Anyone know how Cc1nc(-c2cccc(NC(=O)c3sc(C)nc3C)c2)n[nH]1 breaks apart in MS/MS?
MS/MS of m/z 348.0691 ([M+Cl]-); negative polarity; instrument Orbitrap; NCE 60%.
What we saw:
(70.9956, 65) / (156.0567, 9) [C9H6N3-] / (199.0618, 100) [C10H7N4O-]
